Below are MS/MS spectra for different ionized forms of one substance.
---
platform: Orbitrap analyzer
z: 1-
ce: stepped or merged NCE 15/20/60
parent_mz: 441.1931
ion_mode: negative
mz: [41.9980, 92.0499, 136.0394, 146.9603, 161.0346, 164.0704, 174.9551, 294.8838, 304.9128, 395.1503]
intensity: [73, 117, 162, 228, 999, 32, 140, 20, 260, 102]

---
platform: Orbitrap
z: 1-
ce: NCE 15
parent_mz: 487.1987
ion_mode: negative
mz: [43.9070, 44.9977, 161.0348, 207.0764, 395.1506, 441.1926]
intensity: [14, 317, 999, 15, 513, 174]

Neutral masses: 442.2004 from 441.1931 as [M-H]-; 442.2005 from 487.1987 as [M+HCOO]-.
What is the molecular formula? C26H26N4O3
Note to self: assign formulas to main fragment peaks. from the [M+HCOO]- precursor, 441.1926 C26H25N4O3-; 395.1506 C24H19N4O2-; 44.9977 CHO2-
Elucidated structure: c1ccc2c(C(CNC(=O)Nc3ccccc3C(=O)OCC)c3cccnc3)cn(C)c2c1
Known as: ETHYL 2-({[2-(1-METHYL-1H-INDOL-3-YL)-2-(PYRIDIN-3-YL)ETHYL]CARBAMOYL}AMINO)BENZOATE
